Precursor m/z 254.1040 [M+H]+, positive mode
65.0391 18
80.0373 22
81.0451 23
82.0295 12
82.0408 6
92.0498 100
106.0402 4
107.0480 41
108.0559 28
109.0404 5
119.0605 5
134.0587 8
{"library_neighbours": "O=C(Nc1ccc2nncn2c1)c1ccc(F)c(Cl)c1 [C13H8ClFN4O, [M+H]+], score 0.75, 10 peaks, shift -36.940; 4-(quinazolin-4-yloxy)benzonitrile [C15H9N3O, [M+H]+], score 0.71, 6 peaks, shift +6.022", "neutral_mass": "253.0964", "candidate_formulas": "C13H11N5O (+1.4 ppm), C9H16FNO6 (+2.2 ppm), C13H19NS2 (+3.3 ppm), C8H11F4N5 (+6.6 ppm), C7H13F2N5O3 (-7.6 ppm); 13 CHNOPSFCl formulas within 10 ppm", "formula": "C13H11N5O", "groups": "amide, pyridine", "smiles": "Cc1cncc(C(=O)Nc2ccc3nncn3c2)c1", "instrument": "Bruker timsTOF Pro 2", "collision_energy": "60 eV", "ccs": "164.0"}
